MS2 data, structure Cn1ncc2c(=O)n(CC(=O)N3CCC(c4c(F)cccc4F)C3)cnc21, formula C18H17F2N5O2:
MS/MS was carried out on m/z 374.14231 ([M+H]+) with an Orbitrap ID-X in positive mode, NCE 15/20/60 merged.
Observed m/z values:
No., mz, INTENSITY %
1, 374.14281, 3
2, 191.05658, 100
3, 184.09347, 33
4, 181.07206, 41
5, 163.06150, 25
6, 151.06140, 35
7, 133.05086, 22
